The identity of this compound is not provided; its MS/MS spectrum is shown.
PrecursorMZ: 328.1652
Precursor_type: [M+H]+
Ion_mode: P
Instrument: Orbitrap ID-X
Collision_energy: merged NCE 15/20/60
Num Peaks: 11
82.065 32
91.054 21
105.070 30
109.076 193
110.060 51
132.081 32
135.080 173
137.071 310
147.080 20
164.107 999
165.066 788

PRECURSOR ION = C18H22N3O3+
DIAGNOSTIC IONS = 91.054 = benzyl/tropylium
FORMULA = C18H21N3O3
RDBE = 10
SMILES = COc1cccc2c1CCN(C(=O)Nc1c(C)ccn(C)c1=O)C2
